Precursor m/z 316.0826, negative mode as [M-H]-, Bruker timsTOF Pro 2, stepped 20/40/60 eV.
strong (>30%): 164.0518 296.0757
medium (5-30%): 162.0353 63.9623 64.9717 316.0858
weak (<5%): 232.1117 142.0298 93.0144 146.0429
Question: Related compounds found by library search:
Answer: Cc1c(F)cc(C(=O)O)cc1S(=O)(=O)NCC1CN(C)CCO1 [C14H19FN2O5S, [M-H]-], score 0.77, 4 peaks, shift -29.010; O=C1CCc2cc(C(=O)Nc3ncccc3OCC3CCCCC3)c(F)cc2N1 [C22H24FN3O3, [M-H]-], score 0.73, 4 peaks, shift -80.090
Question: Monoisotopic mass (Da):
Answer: 317.0897
Question: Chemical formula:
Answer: C14H17F2NO3S
Question: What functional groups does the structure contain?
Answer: amide; sulfone; benzene ring; aryl fluoride
Question: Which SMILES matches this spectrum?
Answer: O=C(CCc1cc(F)ccc1F)NCC1CCS(=O)(=O)C1
